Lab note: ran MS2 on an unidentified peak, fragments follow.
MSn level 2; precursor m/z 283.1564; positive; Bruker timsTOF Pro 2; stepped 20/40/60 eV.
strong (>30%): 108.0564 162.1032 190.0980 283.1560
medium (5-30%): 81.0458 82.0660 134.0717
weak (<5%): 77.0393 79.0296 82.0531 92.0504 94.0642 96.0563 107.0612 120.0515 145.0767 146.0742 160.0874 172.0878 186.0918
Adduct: [M+H]+
Diagnostic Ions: 77.0393 = phenyl
Formula: C16H18N4O
Rdbe: 10
Smiles: O=C(Nc1ccccc1)C1CCN(c2cnccn2)CC1
